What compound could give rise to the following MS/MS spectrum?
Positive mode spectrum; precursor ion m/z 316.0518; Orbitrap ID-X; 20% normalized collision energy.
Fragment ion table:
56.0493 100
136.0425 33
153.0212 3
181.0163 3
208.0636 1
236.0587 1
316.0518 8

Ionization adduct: [M+H]+. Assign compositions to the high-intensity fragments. 136.0425 C4H10NO2S+; 56.0493 C3H6N+. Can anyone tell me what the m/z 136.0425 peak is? C4H10NO2S+. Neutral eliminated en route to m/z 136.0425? C8H5ClN2O. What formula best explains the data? C12H14ClN3O3S. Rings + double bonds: 7. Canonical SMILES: CS(=O)(=O)CCC(N)c1nc(-c2ccc(Cl)cc2)no1.
